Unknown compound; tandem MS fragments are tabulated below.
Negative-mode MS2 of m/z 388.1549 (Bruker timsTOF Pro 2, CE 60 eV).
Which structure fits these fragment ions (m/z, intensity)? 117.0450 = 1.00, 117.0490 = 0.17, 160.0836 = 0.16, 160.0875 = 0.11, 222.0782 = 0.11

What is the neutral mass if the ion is [M+Cl]-? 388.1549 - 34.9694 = 353.1855 Da.
Mass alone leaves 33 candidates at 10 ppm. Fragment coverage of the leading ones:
C19H23N5O2 +0.9 ppm, 100%
C16H24FN5O3 -2.3 ppm, 93%
C17H28N3O3P -3.8 ppm, 100%
C17H22F3N5 +7.8 ppm, 93%
C14H21F2N9 -9.3 ppm, 93%
Fragment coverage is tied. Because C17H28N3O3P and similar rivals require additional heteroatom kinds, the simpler C19H23N5O2 is chosen (+0.9 ppm; RDBE 11).
Fragment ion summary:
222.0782 C12H8N5-, loss of C7H15ClO2
160.0875 C9H10N3-, loss of C10H13ClN2O2
117.0450 C7H5N2-, loss of C12H18ClN3O2
Cleaved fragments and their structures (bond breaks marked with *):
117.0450 *c1ccc2nccn2c1
Solution: N-[(1-ethyl-1H-imidazol-2-yl)(oxan-4-yl)methyl]imidazo[1,2-a]pyridine-6-carboxamide (C19H23N5O2), SMILES O=C(NC(c1nccn1CC)C1CCOCC1)c1ccc2nccn2c1.
